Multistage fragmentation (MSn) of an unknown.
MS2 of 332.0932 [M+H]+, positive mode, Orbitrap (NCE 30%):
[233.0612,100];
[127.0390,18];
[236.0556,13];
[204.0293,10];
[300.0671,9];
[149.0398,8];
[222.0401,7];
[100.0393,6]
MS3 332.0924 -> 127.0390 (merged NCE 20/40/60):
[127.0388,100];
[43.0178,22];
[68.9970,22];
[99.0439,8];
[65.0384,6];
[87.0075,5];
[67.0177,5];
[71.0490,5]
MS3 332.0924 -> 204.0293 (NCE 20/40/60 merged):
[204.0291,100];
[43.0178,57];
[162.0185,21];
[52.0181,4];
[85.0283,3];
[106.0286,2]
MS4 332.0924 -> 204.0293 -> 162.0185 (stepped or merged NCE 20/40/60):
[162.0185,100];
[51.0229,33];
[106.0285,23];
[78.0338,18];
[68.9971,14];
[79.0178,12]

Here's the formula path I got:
C17H15FNO5+ -(C11H8FNO2)-> C6H7O3+
C17H15FNO5+ -(C7H9FO)-> C10H6NO4+ -(C2H2O)-> C8H4NO3+
1. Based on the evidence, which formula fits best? C17H14FNO5
2. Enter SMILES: COC(=O)C1=C(N)Oc2cc(C)oc(=O)c2C1c1ccccc1F
